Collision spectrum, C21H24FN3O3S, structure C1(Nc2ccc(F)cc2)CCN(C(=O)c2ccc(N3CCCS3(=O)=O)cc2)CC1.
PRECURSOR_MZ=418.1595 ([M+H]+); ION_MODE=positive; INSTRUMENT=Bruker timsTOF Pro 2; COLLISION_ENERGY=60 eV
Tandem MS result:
strong (>30%): 132.0449 224.0386
medium (5-30%): 104.0497 117.0575 160.0761
weak (<5%): 77.0385 78.0339 158.0603 176.0716
Ion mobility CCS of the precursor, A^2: 207.0
